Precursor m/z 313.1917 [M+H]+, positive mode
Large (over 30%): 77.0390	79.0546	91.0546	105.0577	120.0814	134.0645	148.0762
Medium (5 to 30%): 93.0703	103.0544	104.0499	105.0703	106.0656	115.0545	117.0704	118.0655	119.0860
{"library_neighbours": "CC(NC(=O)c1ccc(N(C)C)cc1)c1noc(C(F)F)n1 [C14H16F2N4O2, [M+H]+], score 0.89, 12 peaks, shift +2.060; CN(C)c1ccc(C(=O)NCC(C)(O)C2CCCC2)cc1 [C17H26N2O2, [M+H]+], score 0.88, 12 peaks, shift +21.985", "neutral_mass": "312.1838", "candidate_formulas": "C19H24N2O2 (+2.1 ppm), C9H25FN8OS (-3.8 ppm), C11H29ClN6S (-6.0 ppm), C12H29N2O5P (+9.7 ppm); 26 CHNOPSFCl formulas within 10 ppm", "formula": "C19H24N2O2", "diagnostic_ions": "91.0546 = benzyl/tropylium, 77.0390 = phenyl", "smiles": "COc1ccc(C)cc1CCNC(=O)c1ccc(N(C)C)cc1", "instrument": "Bruker timsTOF Pro 2", "collision_energy": "60 eV", "ccs": "179.0"}
